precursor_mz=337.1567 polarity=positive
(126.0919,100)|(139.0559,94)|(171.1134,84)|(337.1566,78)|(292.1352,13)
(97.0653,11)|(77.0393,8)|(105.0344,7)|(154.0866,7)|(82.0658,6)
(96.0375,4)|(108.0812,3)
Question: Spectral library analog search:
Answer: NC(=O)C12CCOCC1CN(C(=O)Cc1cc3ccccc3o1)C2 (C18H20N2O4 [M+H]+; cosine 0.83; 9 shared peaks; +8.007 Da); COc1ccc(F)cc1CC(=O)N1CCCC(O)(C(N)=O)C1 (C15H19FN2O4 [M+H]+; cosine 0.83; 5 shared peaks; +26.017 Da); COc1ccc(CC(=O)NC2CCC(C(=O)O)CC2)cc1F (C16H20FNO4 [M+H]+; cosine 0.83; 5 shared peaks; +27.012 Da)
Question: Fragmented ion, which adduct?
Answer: [M+H]+
Question: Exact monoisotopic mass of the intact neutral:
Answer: 336.1485
Question: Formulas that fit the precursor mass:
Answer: C17H21FN2O4 (+2.6 ppm), C17H24N2O3S (-4.0 ppm), C13H20N8OS (+4.0 ppm), C17H22ClFN4 (-6.8 ppm); 53 CHNOPSFCl formulas within 10 ppm
Question: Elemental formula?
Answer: C17H21FN2O4
Question: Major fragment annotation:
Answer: 292.1352 C16H19FNO3+, 171.1134 C8H15N2O2+, 154.0866 C8H12NO2+, 139.0559 C8H8FO+, 126.0919 C7H12NO+, 97.0653 C6H9O+, 96.0375 C6H5F+, 82.0658 C5H8N+
Question: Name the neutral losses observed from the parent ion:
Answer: CH3NO (formamide (or NH3 + CO)) to 292.1352
Question: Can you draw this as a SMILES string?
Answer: COc1ccc(CC(=O)N2CC3COCCC3(C(N)=O)C2)cc1F
Question: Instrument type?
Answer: Bruker timsTOF Pro 2
Question: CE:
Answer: 20/40/60 eV combined
Question: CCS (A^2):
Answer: 180.3
